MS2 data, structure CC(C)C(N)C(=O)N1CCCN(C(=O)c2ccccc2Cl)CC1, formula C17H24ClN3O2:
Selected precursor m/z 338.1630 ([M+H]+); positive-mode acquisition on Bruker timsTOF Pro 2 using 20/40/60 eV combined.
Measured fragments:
{72.081, 36%} = C4H10N+ | {99.092, 3%} = C5H11N2+ | {111.000, 17%} = C6H4Cl+ | {138.995, 100%} = C7H4ClO+ | {196.053, 21%} = C10H11ClNO+ | {239.095, 89%} = C12H16ClN2O+ | {338.163, 86%} = C17H25ClN3O2+
CCS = 173.5
